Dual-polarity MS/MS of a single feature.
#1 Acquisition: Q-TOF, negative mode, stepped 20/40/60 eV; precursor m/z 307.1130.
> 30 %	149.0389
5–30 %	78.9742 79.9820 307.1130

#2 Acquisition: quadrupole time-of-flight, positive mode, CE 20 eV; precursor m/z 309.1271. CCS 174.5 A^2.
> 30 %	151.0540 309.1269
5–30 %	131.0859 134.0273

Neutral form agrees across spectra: 308.1203 from 307.1130 as [M-H]-, 308.1198 from 309.1271 as [M+H]+.
Formula	C15H20N2O3S
Fragments	from the [M+H]+ precursor, 134.0273 C4H8NO2S+, 131.0859 C10H11+
Smiles	NS(=O)(=O)C1CCN(C(=O)Cc2ccc3c(c2)CCC3)C1
